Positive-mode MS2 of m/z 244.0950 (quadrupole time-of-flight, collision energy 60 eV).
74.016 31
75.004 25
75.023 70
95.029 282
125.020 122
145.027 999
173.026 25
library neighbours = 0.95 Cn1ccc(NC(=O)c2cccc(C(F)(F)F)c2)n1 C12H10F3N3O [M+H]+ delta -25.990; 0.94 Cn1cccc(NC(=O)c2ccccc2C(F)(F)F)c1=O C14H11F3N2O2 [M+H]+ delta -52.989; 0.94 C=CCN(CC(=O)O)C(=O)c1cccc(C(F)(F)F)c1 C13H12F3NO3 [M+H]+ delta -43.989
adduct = [M+H-H2O]+
formula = C12H14F3NO2
smiles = CC(C)(O)CNC(=O)c1ccc(C(F)(F)F)cc1
